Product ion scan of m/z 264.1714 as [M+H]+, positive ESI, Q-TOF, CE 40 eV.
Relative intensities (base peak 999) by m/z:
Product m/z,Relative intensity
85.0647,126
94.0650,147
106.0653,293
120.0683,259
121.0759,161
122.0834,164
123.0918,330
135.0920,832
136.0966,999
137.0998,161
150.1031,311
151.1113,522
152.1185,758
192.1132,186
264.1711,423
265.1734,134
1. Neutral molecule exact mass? 263.1634
2. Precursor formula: C14H22N3O2+
3. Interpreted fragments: 152.1185 C8H14N3+; 150.1031 C8H12N3+; 135.0920 C8H11N2+; 123.0918 C7H11N2+; 106.0653 C7H8N+
4. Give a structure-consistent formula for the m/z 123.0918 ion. C7H11N2+
5. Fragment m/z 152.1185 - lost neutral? C6H8O2
6. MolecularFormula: C14H21N3O2
7. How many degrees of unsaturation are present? 6
8. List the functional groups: amide; pyridine
9. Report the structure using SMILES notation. CN(C)c1cc(CNC(=O)C2CCOCC2)ccn1
